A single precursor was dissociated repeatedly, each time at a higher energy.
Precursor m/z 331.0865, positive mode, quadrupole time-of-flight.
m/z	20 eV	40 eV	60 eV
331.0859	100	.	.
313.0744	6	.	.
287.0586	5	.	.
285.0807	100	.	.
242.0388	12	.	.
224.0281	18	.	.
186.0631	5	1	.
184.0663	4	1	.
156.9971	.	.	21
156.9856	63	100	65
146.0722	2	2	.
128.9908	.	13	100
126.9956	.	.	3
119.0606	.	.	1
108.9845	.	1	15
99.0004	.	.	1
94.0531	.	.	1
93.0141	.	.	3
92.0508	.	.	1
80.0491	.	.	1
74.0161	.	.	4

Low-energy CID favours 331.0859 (C14H17ClFN2O4+), whereas high-energy CID favours 128.9908 (C6H3ClF+).
1. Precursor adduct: [M+H]+
2. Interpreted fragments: 285.0807 C13H15ClFN2O2+; 242.0388 C11H10ClFNO2+; 224.0281 C11H8ClFNO+; 156.9856 C7H3ClFO+; 128.9908 C6H3ClF+; 108.9845 C6H2Cl+
3. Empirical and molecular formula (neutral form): C14H16ClFN2O4
4. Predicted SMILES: CN(CC(=O)O)C1CN(C(=O)c2cccc(F)c2Cl)CC1O
